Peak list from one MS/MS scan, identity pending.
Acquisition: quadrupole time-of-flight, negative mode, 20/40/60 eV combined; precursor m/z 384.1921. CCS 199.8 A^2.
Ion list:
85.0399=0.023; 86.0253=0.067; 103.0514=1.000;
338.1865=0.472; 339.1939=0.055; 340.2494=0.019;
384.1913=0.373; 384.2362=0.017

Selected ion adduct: [M+HCOO]-
Monoisotopic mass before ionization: 339.1947
Precursor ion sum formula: C21H26N3O4-
Determine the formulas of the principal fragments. 339.1939 C20H25N3O2-; 338.1865 C20H24N3O2-; 103.0514 C3H7N2O2-; 86.0253 C3H4NO2-
m/z 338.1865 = C20H24N3O2-
Losses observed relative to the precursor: CH2O2 (formic acid from the adduct) to 338.1865
So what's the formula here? C20H25N3O2
Note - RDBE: 10
Substructure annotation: alcohol; tertiary amine; urea; benzene ring; pyrrolidine
Tentative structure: c1ccccc1C1CN(Cc2ccccc2)CC1NC(=O)NCCO
